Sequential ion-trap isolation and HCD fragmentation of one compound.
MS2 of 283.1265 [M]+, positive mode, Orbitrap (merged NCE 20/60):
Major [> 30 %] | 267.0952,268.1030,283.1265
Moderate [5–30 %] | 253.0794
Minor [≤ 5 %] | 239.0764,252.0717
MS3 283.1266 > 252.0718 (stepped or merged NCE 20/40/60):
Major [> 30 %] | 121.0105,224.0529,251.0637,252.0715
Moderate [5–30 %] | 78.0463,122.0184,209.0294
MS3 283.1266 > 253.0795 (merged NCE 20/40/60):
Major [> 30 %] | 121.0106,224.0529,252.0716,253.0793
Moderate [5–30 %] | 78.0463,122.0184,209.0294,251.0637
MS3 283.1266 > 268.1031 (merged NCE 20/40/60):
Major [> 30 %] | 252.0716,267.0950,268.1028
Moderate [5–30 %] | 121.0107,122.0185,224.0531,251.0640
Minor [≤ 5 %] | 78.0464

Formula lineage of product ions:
C17H19N2S+ -(C2H7)-> C15H12N2S+
C17H19N2S+ -(C2H6)-> C15H13N2S+
C17H19N2S+ -(CH3)-> C16H16N2S+
1. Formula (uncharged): C17H19N2S+
2. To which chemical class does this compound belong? Benzothiazoles
3. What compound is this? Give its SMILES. Cc1ccc2c(c1)sc(-c1ccc(N(C)C)cc1)[n+]2C
